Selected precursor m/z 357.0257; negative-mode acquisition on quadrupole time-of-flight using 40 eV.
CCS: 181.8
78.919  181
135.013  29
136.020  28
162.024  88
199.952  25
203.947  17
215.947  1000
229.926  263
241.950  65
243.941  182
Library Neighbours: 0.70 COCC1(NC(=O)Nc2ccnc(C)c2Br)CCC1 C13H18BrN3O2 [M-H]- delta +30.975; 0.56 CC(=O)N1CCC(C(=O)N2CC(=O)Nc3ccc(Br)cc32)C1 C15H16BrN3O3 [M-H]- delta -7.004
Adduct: [M-H]-
Formula: C14H16BrFN2O3
Diagnostic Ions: 78.919 = bromide
Groups: amide, benzene ring, aryl fluoride, aryl bromide
Smiles: CC(C)C(C)NC(=O)Cn1c(=O)oc2cc(Br)c(F)cc21
